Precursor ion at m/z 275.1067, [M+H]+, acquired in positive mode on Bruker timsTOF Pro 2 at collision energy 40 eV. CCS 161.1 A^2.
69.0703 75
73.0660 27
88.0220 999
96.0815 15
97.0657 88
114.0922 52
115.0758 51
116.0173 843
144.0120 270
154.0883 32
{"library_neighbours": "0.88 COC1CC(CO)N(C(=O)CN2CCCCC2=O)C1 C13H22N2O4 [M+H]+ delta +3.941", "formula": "C11H18N2O4S", "groups": "carboxylic acid, amide, lactam, thioether", "smiles": "C(=O)(CN1CSCC1=O)NC(C)(C)CCC(=O)O"}
